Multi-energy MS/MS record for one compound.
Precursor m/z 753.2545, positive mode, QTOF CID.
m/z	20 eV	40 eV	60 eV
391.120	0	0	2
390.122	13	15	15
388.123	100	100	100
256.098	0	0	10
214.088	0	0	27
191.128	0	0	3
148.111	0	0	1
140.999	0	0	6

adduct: [2M+Na]+
fragments: 256.098 C10H19NNaO3S+, 214.088 C8H17NNaO2S+
formula: C15H27NO5S2
smiles: CCCCN(C(=O)CS(=O)(=O)C1CCCC1)C1CCS(=O)(=O)C1
